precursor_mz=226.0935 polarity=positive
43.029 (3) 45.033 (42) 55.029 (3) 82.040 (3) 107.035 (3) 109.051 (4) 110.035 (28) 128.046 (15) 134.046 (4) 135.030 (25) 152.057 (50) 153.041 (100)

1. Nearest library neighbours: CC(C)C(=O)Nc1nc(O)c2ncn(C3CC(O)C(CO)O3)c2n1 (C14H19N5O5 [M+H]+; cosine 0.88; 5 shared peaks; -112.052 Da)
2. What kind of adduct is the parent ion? [M+H]+
3. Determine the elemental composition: C8H11N5O3
4. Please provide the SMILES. Nc1nc(=O)c2ncn(COCCO)c2[nH]1
5. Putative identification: acyclovir
6. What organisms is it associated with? Epicoccum nigrum
7. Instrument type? Orbitrap ID-X
8. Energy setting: NCE 60
